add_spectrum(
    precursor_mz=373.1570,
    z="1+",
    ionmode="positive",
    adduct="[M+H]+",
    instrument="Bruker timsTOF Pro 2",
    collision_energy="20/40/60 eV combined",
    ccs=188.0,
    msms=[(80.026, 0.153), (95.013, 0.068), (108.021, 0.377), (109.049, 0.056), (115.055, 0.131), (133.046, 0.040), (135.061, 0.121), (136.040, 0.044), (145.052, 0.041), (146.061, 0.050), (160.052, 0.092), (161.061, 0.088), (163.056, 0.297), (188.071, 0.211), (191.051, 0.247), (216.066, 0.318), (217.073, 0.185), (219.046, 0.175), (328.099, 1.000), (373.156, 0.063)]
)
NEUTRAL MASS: 372.1485
FORMULA: C20H21FN2O4
FRAGMENTS: 328.099 C18H15FNO4+, 219.046 C12H8FO3+, 217.073 C12H11NO3+, 191.051 C11H8FO2+, 188.071 C11H10NO2+, 163.056 C10H8FO+, 95.013 C5H3O2+, 80.026 C5H4O+
SMILES: CN(C)C(CNC(=O)c1ccc(COc2ccc(F)cc2)o1)c1ccco1
